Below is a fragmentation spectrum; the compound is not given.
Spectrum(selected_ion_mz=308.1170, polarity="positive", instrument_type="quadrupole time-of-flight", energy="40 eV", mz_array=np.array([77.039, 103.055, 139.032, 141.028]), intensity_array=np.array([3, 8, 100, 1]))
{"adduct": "[M+H]+", "formula": "C15H18ClN3O2", "name": "8-[(4-chloro-2-methylphenyl)methyl]-octahydro-1H-[1,4]diazino[1,2-a]pyrazine-3,4-dione", "smiles": "Cc1cc(Cl)ccc1CN1CCN2C(=O)C(=O)NCC2C1"}
